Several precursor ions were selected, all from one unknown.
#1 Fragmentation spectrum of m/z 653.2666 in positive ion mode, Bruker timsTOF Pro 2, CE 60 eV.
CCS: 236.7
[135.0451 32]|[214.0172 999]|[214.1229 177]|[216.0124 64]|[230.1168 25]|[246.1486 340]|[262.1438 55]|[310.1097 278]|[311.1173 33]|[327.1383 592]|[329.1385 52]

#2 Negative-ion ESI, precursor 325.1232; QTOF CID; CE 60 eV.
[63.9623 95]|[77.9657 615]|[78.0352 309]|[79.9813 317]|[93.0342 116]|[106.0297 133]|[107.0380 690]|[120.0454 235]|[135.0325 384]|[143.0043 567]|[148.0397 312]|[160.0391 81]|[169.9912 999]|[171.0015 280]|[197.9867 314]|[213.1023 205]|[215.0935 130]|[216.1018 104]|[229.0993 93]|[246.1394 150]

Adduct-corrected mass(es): 326.1297 from 653.2666 as [2M+H]+; 326.1305 from 325.1232 as [M-H]-.
Formula: C15H22N2O4S
Fragments: from the [M-H]- precursor, 197.9867 C7H4NO4S-; 169.9912 C6H4NO3S-; 143.0043 C5H5NO2S-; 79.9813 H2NO2S-; 77.9657 NO2S-
Smiles: COc1ccc(S(N)(=O)=O)cc1C(=O)N1CC(C)CC(C)C1
